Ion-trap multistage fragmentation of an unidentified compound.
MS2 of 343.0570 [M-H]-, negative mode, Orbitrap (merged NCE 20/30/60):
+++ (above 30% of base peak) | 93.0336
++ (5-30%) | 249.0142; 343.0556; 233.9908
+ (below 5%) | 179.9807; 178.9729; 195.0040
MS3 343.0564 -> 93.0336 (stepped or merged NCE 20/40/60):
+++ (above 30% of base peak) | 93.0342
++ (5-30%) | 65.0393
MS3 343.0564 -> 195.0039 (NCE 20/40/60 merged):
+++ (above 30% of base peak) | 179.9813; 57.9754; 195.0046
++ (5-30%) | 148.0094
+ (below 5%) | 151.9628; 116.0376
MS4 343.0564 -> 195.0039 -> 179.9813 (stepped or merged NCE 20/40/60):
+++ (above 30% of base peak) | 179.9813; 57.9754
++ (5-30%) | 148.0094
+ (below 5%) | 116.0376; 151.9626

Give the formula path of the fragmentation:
C17H15N2O2S2- -(C11H10N2OS2)-> C6H5O-
FORMULA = C17H16N2O2S2
SMILES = CSc1ccc2nc(NC(=O)CCOc3ccccc3)sc2c1
